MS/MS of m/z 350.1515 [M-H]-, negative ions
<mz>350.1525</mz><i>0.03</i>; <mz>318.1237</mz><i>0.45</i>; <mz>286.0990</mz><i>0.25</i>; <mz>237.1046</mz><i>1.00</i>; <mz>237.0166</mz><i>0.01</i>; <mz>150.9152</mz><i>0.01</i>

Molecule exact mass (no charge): 351.1583
Which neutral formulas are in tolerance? C20H21N3O3 (+1.4 ppm), C17H25ClF3NO (+3.1 ppm), C15H21F4N3O2 (+5.1 ppm), C13H18FN9O2 (+5.8 ppm); 52 CHNOPSFCl formulas within 10 ppm
Neutral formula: C20H21N3O3
Parent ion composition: C20H20N3O3-
What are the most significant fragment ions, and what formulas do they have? 318.1237 C19H16N3O2-, 286.0990 C18H12N3O-
Functional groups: amide, methoxy, benzene ring, pyrazole
Structure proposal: COCc1cccc(NC(=O)c2cn(C)nc2-c2ccccc2OC)c1
Instrument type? Bruker timsTOF Pro 2
CE: 20 eV
CCS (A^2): 190.9
